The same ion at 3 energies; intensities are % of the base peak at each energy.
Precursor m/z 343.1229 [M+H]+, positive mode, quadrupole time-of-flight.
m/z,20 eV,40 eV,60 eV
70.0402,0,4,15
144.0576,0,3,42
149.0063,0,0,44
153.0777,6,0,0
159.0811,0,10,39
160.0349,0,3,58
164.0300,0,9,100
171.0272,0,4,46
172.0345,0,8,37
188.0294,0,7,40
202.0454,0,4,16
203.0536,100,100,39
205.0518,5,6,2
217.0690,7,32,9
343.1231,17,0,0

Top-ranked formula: C17H18N4O2S. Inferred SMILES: COc1ccc(-c2csc(CNC(=O)C(C)n3cncn3)c2)cc1.
